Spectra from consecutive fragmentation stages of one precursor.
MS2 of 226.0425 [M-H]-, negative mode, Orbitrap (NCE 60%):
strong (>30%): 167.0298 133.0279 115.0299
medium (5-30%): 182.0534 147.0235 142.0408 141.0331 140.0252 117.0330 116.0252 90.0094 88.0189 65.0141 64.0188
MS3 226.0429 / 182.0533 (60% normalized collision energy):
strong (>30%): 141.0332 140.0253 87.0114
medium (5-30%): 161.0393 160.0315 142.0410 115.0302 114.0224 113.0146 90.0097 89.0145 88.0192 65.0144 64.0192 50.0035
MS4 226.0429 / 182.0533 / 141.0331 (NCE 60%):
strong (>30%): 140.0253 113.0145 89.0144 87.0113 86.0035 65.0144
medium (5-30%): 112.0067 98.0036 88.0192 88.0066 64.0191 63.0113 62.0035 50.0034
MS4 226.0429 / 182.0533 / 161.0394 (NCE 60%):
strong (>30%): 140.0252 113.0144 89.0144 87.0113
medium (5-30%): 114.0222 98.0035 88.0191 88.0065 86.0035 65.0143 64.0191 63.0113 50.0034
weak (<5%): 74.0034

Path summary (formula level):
C9H6F2N3O2-, minus CO2 gives C8H6F2N3-, minus F2H3 gives C8H3N3-
C9H6F2N3O2-, minus CO2 gives C8H6F2N3-, minus FH2 gives C8H4FN3-
formula: C9H7F2N3O2
smiles: Cn1ncc2nc(C(F)F)c(C(=O)O)cc21
